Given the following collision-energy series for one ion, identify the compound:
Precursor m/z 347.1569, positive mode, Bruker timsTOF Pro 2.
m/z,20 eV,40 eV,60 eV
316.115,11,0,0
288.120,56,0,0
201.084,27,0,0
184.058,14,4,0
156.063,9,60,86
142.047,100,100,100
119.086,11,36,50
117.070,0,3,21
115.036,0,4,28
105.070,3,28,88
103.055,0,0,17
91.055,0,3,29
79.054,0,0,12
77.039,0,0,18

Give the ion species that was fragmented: [M+H]+
Annotate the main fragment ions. 316.115 C18H16F2NO2+, 288.120 C17H16F2NO+, 201.084 C9H11F2N2O+, 184.058 C9H8F2NO+, 156.063 C8H8F2N+, 142.047 C7H6F2N+, 119.086 C9H11+, 117.070 C9H9+
From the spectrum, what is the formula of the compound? C19H20F2N2O2
Candidate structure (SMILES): c1cc(F)c(F)cc1C(NC(=O)CCc1ccccc1C)C(=O)NC
